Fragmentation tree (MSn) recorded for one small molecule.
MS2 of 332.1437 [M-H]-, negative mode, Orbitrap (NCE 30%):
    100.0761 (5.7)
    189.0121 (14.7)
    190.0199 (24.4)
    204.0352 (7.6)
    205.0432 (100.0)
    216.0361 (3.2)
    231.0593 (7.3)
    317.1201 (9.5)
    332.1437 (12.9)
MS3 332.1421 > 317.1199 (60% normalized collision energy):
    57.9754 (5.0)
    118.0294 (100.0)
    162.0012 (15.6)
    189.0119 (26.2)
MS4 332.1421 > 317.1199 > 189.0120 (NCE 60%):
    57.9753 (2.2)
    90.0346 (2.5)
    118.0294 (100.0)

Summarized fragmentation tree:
C17H22N3O2S- -(CH3)-> C16H19N3O2S- -(C7H14NO)-> C9H5N2OS-
formula: C17H23N3O2S
smiles: COc1ccc(-c2cnc(SCCNC(=O)C(C)(C)C)[nH]2)cc1
